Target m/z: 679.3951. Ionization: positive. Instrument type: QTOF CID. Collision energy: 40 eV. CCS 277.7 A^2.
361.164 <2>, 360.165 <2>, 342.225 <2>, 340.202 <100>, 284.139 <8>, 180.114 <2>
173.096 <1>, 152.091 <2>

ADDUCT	[2M+H]+
NEUTRAL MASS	339.1947
FORMULA	C20H25N3O2
FRAGMENTS	340.202 C20H26N3O2+; 284.139 C16H18N3O2+
SMILES	COc1ccc(C2=CCN(C(=O)c3cnn(C(C)(C)C)c3)CC2)cc1
NAME	1-(1-tert-butyl-1H-pyrazole-4-carbonyl)-4-(4-methoxyphenyl)-1,2,3,6-tetrahydropyridine
